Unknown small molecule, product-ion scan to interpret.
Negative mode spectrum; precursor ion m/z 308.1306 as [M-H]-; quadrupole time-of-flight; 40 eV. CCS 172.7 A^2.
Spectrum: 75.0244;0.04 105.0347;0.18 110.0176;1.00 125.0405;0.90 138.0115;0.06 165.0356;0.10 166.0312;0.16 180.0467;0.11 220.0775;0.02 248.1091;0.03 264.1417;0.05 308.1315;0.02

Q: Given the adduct [M-H]-, what is the neutral mass? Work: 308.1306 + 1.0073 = 309.1379 Da.
Taking C16H20FNO4 from the 30 candidates at 10 ppm (+0.8 ppm error, RDBE 7).
Fragment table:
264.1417 C15H19FNO2-, loss of carbon dioxide (CO2)
180.0467 C9H7FNO2-, loss of C7H12O2
166.0312 C8H5FNO2-, loss of C8H14O2
165.0356 C9H6FO2-, loss of C7H13NO2
125.0405 C7H6FO-, loss of C9H13NO3
110.0176 C6H3FO-, loss of C10H16NO3
105.0347 C7H5O-, loss of C9H14FNO3
Substructure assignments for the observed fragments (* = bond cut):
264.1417 *CCC1CCCCN1C(=O)c1ccc(OC)c(F)c1
180.0467 *CN(*)C(=O)c1ccc(OC)c(F)c1
166.0312 *N(*)C(=O)c1ccc(OC)c(F)c1
125.0405 *c1ccc(OC)c(F)c1
Everything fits COc1ccc(C(=O)N2CCCCC2CCC(=O)O)cc1F, a C16H20FNO4 molecule.
